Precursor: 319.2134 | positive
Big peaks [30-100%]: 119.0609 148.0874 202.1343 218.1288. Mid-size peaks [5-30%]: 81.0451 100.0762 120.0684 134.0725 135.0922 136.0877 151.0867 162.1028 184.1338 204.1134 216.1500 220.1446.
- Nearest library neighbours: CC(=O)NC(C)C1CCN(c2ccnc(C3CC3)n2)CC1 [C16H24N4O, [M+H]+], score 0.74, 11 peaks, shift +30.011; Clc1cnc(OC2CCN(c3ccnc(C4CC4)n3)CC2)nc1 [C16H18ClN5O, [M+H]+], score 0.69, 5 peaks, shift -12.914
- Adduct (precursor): [M+H]+
- Give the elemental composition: C17H26N4O2
- Annotate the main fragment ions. 218.1288 C12H16N3O+, 216.1500 C13H18N3+, 202.1343 C12H16N3+, 162.1028 C9H12N3+, 148.0874 C8H10N3+, 134.0725 C7H8N3+, 120.0684 C7H8N2+, 119.0609 C7H7N2+
- Compound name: 1-(2-cyclopropylpyrimidin-4-yl)-4-[(morpholin-4-yl)methyl]piperidin-4-ol
- Structural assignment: OC1(CN2CCOCC2)CCN(c2ccnc(C3CC3)n2)CC1
- MS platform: Bruker timsTOF Pro 2
- CE: 60 eV
- CCS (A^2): 183.8
